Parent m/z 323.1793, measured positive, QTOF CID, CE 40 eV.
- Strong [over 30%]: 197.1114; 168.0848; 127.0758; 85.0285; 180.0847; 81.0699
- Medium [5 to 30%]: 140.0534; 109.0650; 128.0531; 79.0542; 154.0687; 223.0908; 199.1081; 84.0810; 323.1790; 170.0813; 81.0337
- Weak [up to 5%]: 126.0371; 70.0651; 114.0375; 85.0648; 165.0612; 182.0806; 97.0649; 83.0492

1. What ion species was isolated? [M+H]+
2. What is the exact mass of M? 322.1715
3. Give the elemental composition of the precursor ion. C17H27N2O2S+
4. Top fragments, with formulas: 197.1114 C10H17N2S+, 180.0847 C10H14NS+, 168.0848 C9H14NS+, 127.0758 C7H11O2+, 85.0285 C4H5O2+
5. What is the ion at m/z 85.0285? C4H5O2+
6. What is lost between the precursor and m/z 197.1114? C7H10O2
7. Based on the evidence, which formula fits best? C17H26N2O2S
8. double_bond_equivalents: 6
9. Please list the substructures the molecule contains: amide; piperidine; thiazole
10. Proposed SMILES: CCc1csc(C2CCCN(C(=O)CCC3CCCO3)C2)n1
